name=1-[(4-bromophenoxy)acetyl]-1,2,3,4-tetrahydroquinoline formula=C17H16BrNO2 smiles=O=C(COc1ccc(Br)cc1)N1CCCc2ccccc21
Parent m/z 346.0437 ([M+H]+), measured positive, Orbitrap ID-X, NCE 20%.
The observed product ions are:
moderate (5–30 %): 118.0651, 133.0886, 134.0963, 146.0600
intense (> 30 %): 146.0964, 174.0914, 175.0992, 346.0435
